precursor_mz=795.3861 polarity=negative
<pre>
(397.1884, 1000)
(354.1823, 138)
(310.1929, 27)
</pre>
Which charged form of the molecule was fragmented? [2M-H]-. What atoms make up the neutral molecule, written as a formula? C21H26N4O4. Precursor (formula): C42H51N8O8-. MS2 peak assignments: 397.1884 C21H25N4O4-. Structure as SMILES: CC(C)(C)c1cc(C(=O)Nc2ccc(C(=O)N3CCC(C(=O)O)CC3)cc2)[nH]n1. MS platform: Bruker timsTOF Pro 2. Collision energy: stepped 20/40/60 eV. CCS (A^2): 286.7.
